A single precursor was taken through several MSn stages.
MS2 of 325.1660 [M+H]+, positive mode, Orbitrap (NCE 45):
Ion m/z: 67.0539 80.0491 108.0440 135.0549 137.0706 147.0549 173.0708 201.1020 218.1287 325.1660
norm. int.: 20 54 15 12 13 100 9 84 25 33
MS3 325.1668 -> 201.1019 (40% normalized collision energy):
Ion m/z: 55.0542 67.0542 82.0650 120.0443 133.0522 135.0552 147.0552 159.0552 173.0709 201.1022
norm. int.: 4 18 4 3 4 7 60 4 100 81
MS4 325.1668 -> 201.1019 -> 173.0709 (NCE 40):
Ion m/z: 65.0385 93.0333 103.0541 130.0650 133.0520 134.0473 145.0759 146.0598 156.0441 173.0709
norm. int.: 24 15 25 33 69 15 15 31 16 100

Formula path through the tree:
C18H21N4O2+ -(C6H8N2O)-> C12H13N2O+ -(C2H4)-> C10H9N2O+
Elemental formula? C18H20N4O2. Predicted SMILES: O=C(Cn1cccc1)NCC1CCCN1c1nc2ccccc2o1.
